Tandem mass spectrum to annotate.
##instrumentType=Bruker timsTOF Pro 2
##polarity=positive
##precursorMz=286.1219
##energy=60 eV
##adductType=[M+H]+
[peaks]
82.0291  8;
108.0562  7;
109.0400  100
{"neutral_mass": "285.1147", "precursor_ion": "C12H20N3O3S+", "fragments": "109.0400 C5H5N2O+, 108.0562 C5H6N3+, 82.0291 C4H4NO+", "formula": "C12H19N3O3S", "rdbe": "5", "groups": "amide; pyrazole", "smiles": "Cc1c(C(=O)N(C)C2CS(=O)(=O)C2)cnn1C(C)C"}
